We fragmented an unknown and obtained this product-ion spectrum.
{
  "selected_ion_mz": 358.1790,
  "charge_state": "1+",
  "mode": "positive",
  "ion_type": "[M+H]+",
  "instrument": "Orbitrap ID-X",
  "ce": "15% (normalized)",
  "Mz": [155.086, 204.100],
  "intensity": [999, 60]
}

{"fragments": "204.100 C10H13F3N+, 155.086 C12H11+", "formula": "C22H22F3N", "class": "Benzenoids / Naphthalenes", "groups": "secondary amine, benzene ring, trifluoromethyl", "name": "Cinacalcet", "smiles": "CC(NCCCc1cccc(C(F)(F)F)c1)c1cccc2ccccc12"}
